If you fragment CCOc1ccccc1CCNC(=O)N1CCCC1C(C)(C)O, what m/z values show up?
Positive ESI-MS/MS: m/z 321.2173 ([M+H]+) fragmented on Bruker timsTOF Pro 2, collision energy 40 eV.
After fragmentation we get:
112.113 [100] = C7H14N+,
138.092 [21] = C8H12NO+,
121.065 [12] = C8H9O+,
84.081 [7] = C5H10N+,
95.086 [7] = C7H11+,
97.089 [6] = C6H11N+,
110.097 [5] = C7H12N+,
96.081 [4] = C6H10N+,
149.097 [3] = C10H13O+
Collision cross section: 175.7
